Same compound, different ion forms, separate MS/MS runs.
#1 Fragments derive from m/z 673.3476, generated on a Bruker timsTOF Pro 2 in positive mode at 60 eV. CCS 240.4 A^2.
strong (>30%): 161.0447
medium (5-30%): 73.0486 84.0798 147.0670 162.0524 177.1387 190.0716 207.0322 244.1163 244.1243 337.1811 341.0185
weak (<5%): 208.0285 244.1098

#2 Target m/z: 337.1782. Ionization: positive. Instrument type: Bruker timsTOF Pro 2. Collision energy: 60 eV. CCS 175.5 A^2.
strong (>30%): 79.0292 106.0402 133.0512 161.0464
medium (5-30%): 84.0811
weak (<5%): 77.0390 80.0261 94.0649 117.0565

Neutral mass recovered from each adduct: 336.1702 from 673.3476 as [2M+H]+; 336.1709 from 337.1782 as [M+H]+.
Candidate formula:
C18H20N6O
Major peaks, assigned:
from the [2M+H]+ precursor, 190.0716 C8H8N5O+; 177.1387 C11H17N2+; 161.0447 C7H5N4O+; 84.0798 C5H10N+
Propose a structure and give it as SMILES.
O=C(Cc1nc2ncccn2n1)N1CCC(Nc2ccccc2)CC1
